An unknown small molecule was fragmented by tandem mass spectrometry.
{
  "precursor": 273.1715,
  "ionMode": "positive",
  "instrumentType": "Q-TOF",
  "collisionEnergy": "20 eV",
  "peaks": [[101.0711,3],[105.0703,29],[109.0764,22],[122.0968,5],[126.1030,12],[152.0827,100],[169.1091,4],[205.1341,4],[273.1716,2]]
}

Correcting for [M+H]+, the parent compound comes out at 273.1715 - 1.0073 = 272.1642 Da.
Q: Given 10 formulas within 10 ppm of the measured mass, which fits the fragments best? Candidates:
C7H22ClFN8 +0.8 ppm, 74%
C15H20N4O +1.9 ppm, 100%
C12H21FN4O2 -2.3 ppm, 98%
C8H17FN10 +7.5 ppm, 38%
Most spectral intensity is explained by C15H20N4O; it sits at +1.9 ppm with RDBE 8.
Main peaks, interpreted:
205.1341 C12H17N2O+, loss of C3H4N2
169.1091 C7H13N4O+, loss of C8H8
152.0827 C7H10N3O+, loss of C8H11N
126.1030 C6H12N3+, loss of C9H9NO
122.0968 C8H12N+, loss of C7H9N3O
109.0764 C6H9N2+, loss of C9H12N2O
105.0703 C8H9+, loss of C7H12N4O
Final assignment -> 1-(1-phenylethyl)-3-[3-(1H-pyrazol-1-yl)propyl]urea, C15H20N4O, CC(NC(=O)NCCCn1cccn1)c1ccccc1
